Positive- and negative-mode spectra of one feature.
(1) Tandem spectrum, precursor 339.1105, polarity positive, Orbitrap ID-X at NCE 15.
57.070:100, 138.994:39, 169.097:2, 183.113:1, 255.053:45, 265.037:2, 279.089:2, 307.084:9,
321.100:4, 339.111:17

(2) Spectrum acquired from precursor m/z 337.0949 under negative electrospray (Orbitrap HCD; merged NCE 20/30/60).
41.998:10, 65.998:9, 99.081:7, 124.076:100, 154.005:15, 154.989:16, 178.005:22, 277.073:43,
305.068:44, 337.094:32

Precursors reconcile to 338.1032 from 339.1105 as [M+H]+, 338.1022 from 337.0949 as [M-H]-.
Formula: C16H19ClN2O4
Fragments: from the [M-H]- precursor, 305.068 C15H14ClN2O3-; 277.073 C14H14ClN2O2-; 178.005 C9H5ClNO-; 154.005 C7H5ClNO-; 124.076 C7H10NO-
Smiles: COC(=O)C1=NN(C(=O)c2cccc(Cl)c2)C(O)(C(C)(C)C)C1
